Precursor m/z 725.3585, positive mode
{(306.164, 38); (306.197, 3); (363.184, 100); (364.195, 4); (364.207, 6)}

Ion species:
[2M+H]+
Provide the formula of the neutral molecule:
C18H23FN4O3
Instrument:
Bruker timsTOF Pro 2
Energy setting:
20/40/60 eV combined
Collision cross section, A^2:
271.8
